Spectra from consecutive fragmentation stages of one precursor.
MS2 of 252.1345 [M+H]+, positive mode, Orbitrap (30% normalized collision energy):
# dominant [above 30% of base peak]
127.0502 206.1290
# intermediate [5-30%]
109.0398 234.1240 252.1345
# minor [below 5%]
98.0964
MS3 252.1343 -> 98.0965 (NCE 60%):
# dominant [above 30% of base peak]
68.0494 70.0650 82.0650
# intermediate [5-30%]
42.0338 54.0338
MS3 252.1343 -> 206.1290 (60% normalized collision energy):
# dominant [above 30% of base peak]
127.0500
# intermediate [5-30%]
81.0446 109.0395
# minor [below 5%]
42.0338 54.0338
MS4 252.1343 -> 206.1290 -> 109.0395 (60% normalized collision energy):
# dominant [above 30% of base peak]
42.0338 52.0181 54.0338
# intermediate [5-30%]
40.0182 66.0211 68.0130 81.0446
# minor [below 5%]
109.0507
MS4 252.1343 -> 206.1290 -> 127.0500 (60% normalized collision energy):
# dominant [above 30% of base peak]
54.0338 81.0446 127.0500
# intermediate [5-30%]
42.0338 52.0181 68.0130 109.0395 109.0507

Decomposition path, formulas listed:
C12H18N3O3+ -(C6H6N2O3)-> C6H12N+
C12H18N3O3+ -(CH2O2)-> C11H16N3O+ -(C6H11N)-> C5H5N2O+
formula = C12H17N3O3
smiles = O=C(c1cn(C)cn1)N1CCCC(C)(C(=O)O)C1
